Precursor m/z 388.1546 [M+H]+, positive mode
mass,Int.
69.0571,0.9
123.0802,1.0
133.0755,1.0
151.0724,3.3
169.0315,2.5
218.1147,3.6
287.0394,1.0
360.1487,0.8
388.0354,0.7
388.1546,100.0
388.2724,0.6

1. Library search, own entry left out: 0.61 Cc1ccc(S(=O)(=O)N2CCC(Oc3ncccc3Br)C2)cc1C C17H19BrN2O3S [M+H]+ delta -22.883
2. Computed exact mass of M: 387.1477
3. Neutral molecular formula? C17H21N7O2S
4. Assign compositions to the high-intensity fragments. 218.1147 C9H12N7+, 151.0724 C5H7N6+
5. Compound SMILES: Cc1ccc(S(=O)(=O)N2CCN(c3ncnc4c3nnn4C)CC2)c(C)c1
6. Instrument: Orbitrap ID-X
7. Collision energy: NCE 20
